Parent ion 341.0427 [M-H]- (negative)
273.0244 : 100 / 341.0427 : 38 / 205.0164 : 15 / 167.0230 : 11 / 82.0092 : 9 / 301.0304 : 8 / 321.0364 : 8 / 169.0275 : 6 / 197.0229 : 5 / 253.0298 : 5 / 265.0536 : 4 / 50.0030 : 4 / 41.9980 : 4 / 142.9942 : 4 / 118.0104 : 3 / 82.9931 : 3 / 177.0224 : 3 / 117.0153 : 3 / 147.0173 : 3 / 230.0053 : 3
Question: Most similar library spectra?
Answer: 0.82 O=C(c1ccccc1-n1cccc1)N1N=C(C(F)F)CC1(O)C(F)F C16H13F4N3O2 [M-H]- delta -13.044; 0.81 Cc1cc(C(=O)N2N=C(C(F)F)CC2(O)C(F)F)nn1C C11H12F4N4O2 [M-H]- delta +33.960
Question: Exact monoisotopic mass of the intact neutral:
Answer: 342.0507
Question: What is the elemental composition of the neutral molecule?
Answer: C11H11ClF4N4O2
Question: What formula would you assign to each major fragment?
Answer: 321.0364 C11H9ClF3N4O2-; 301.0304 C11H8ClF2N4O2-; 265.0536 C11H7F2N4O2-; 253.0298 C10H7ClFN4O-; 167.0230 C5H3F4N2-; 50.0030 C3N-; 41.9980 CNO-
Question: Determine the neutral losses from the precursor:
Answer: FH (hydrogen fluoride) to 321.0364
Question: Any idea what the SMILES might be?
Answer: C1(O)(C(F)F)CC(C(F)F)=NN1C(=O)c1nn(C)c(C)c1Cl
Question: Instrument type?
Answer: Orbitrap ID-X
Question: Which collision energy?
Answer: NCE 20/30/60 merged
